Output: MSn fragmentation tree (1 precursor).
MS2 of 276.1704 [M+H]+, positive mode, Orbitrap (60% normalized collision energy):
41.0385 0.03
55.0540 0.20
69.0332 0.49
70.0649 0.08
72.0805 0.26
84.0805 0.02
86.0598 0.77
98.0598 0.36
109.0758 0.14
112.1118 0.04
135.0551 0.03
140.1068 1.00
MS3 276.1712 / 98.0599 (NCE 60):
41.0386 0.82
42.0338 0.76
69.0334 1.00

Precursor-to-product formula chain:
C15H22N3O2+, minus C10H14N2O gives C5H8NO+
{"formula": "C15H21N3O2", "smiles": "c1cc(C)c(NC(=O)C(C(C)C)N2CCCC2=O)cn1"}
